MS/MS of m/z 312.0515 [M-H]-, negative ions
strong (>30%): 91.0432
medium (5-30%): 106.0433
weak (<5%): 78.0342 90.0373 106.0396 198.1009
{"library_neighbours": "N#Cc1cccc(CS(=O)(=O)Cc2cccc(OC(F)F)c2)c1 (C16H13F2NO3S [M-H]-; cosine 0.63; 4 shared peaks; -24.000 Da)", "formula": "C14H13F2NO3S", "rdbe": "8", "smiles": "O=S(=O)(Cc1ccncc1)Cc1cccc(OC(F)F)c1", "instrument": "Bruker timsTOF Pro 2", "collision_energy": "60 eV", "ccs": "159.7"}
